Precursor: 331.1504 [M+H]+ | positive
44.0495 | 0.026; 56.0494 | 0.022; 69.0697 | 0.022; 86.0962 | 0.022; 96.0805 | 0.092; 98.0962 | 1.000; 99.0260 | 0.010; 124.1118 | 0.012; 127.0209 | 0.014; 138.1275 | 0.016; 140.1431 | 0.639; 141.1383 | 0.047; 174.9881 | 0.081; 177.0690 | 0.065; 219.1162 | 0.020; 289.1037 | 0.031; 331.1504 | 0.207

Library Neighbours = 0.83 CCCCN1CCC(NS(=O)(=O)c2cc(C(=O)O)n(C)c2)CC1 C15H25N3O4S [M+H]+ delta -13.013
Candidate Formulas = C14H28ClFO3S (-0.1 ppm), C13H28FO4PS (+0.4 ppm), C15H26N2O2S2 (-1.4 ppm); 29 CHNOPSFCl formulas within 5 ppm
Formula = C15H26N2O2S2
Fragments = 140.1431 C9H18N+; 98.0962 C6H12N+; 96.0805 C6H10N+
Smiles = CCc1ccc(S(=O)(=O)NCC2CCN(C(C)C)CC2)s1
Instrument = Orbitrap ID-X
Collision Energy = NCE 45
